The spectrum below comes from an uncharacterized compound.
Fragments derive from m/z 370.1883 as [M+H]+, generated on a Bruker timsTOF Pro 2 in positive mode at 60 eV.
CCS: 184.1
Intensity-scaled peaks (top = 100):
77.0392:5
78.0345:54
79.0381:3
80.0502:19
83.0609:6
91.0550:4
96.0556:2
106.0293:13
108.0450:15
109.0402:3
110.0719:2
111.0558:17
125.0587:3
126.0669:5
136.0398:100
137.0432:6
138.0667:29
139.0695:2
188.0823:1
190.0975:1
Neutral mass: 369.1801
Molecular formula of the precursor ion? C19H24N5O3+
Key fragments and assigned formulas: 138.0667 C6H8N3O+, 136.0398 C7H6NO2+, 111.0558 C5H7N2O+, 108.0450 C6H6NO+, 106.0293 C6H4NO+, 83.0609 C4H7N2+, 80.0502 C5H6N+, 78.0345 C5H4N+
Determine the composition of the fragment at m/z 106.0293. C6H4NO+
Which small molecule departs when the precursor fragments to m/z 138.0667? C13H16N2O2
Write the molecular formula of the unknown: C19H23N5O3
Determine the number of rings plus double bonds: 11
Substructure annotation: amide; methoxy; pyridine; piperidine
Give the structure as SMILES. COc1ncccc1C(=O)NC1CC12CCN(c1nccn(C)c1=O)CC2
What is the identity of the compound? 2-methoxy-N-[6-(4-methyl-3-oxo-3,4-dihydropyrazin-2-yl)-6-azaspiro[2.5]octan-1-yl]pyridine-3-carboxamide
